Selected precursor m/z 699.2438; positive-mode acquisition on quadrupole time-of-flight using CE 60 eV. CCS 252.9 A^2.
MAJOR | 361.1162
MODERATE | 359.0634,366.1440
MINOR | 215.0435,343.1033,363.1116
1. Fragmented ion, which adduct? [2M+Na]+
2. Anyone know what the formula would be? C19H18N2O4
3. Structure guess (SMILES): Cn1c(=O)oc2c(C(=O)NC3c4ccccc4CCC3O)cccc21
